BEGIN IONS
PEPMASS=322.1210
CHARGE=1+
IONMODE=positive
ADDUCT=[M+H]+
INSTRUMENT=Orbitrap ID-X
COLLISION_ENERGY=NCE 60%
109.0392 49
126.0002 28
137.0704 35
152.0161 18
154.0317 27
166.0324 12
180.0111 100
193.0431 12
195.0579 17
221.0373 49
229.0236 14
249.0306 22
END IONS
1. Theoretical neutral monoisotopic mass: 321.1147
2. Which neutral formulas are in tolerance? C7H18ClF2N7O3 (+3.0 ppm), C15H19N3O3S (-3.1 ppm), C12H21Cl2N5O (+4.4 ppm); 27 CHNOPSFCl formulas within 5 ppm
3. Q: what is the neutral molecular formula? C15H19N3O3S
4. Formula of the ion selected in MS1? C15H20N3O3S+
5. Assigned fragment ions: 180.0111 C8H6NO2S+, 166.0324 C8H8NOS+, 154.0317 C7H8NOS+, 152.0161 C7H6NOS+, 137.0704 C7H9N2O+, 109.0392 C5H5N2O+
6. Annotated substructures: ester, amide, methoxy, thiophene, pyrazole
7. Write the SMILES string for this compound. CCn1cc(C(=O)Nc2sc(C)c(C)c2C(=O)OC)c(C)n1
